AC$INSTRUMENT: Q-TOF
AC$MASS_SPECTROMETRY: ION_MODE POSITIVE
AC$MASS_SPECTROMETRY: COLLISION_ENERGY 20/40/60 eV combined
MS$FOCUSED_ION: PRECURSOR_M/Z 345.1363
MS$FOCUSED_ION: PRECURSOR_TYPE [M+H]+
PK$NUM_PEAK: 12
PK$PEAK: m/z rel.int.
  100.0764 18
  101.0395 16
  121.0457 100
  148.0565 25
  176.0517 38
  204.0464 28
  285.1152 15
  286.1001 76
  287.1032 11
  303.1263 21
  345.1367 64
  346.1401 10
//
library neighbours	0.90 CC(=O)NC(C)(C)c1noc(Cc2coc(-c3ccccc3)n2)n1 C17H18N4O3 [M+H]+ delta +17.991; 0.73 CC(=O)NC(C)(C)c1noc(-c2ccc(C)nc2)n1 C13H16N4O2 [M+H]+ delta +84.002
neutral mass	344.1285
formula	C17H17FN4O3
neutral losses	C2H2O (ketene) to 303.1263
rdbe	11
smiles	CC(=O)NC(C)(C)c1noc(Cc2coc(-c3ccc(F)cc3)n2)n1
name	N-[2-(5-{[2-(4-fluorophenyl)-1,3-oxazol-4-yl]methyl}-1,2,4-oxadiazol-3-yl)propan-2-yl]acetamide
